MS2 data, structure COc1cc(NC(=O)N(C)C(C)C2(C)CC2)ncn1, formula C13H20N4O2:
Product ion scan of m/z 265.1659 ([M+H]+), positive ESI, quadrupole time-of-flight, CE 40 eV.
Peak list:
peaks = {68.013: 8, 83.086: (10, "C6H11+"), 85.040: 48, 99.056: (5, "C4H7N2O+"), 111.019: 36, 126.067: (100, "C5H8N3O+"), 152.046: (62, "C6H6N3O2+")}
